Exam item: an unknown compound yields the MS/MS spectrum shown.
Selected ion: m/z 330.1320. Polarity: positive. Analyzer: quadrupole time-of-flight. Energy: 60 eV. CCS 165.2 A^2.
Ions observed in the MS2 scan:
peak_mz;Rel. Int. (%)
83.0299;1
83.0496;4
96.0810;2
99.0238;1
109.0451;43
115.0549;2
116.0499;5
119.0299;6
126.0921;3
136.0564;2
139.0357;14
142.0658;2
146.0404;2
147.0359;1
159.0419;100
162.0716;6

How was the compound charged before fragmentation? [M+H]+. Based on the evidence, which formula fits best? C16H18F3NO3. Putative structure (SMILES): O=C(Cc1ccccc1C(F)(F)F)N1CCOCC12CCOC2.
